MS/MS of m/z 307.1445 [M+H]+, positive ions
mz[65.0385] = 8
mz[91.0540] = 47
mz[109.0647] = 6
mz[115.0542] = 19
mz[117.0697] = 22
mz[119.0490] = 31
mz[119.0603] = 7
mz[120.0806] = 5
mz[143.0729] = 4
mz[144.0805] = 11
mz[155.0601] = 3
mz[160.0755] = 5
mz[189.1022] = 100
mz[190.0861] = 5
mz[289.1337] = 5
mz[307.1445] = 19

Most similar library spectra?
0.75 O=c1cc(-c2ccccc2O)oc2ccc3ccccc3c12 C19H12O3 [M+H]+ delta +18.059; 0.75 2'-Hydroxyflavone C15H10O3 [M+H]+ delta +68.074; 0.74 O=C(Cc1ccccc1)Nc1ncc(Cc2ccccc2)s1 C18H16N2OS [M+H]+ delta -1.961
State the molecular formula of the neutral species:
C19H18N2O2
What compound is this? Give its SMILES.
Cc1ccc(-c2cc(CNC(=O)Cc3ccccc3)no2)cc1
Which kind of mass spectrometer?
Orbitrap ID-X, MSn scans merged into one pseudo-MS2
Energy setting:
NCE 15/20/40/60 merged
